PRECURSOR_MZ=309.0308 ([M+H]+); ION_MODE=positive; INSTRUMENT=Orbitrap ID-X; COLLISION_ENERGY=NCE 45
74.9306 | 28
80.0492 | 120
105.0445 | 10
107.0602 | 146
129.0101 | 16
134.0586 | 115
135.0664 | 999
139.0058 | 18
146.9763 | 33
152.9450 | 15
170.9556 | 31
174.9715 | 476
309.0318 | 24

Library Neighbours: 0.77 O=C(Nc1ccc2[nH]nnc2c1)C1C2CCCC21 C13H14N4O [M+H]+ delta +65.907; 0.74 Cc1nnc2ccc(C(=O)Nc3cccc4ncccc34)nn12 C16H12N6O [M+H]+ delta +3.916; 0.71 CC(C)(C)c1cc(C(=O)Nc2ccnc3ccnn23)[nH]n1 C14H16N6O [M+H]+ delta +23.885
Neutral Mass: 308.0232
Formula: C13H10Cl2N4O
Fragments: 174.9715 C7H5Cl2O+, 135.0664 C6H7N4+, 134.0586 C6H6N4+
Smiles: Oc1c(Cl)cc(Cl)cc1CNc1ccc2n[nH]nc2c1
